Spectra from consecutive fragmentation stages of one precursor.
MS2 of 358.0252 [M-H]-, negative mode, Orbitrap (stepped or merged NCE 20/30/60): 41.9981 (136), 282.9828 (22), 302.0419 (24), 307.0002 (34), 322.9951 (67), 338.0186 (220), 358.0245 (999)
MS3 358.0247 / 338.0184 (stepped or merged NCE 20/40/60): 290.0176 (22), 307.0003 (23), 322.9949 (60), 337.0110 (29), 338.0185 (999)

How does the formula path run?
C16H9ClF4NO2-, minus FH gives C16H8ClF3NO2-
FORMULA: C16H10ClF4NO2
CLASS: Indolines
SMILES: COc1ccc(Cl)cc1C1(F)C(=O)Nc2cc(C(F)(F)F)ccc21
NAME: Flindokalner
